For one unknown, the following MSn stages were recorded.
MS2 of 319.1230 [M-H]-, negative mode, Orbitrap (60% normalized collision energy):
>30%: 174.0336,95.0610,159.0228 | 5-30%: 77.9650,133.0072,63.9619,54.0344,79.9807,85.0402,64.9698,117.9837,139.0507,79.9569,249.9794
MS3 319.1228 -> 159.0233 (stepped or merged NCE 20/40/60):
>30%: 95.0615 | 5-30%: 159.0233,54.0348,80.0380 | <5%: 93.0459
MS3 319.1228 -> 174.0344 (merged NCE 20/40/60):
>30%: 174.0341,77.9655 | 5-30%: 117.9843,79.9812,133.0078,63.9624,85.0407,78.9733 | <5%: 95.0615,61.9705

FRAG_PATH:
C15H19N4O2S- -(C10H12N2)-> C5H7N2O2S-
C15H19N4O2S- -(C10H11N)-> C5H8N3O2S-
Q: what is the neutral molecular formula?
C15H20N4O2S
Canonical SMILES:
Cc1nn(C)cc1S(=O)(=O)NCC1Cc2ccccc2CN1
